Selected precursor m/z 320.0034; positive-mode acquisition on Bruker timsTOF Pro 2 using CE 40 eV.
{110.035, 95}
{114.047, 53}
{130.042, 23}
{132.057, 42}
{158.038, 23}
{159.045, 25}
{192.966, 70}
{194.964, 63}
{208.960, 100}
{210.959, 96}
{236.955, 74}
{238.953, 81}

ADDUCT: [M+H]+
FORMULA: C13H10BrN3O2
PRECURSOR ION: C13H11BrN3O2+
RDBE: 10
SMILES: O=C(Nc1cc[nH]n1)C1=Cc2cc(Br)ccc2OC1
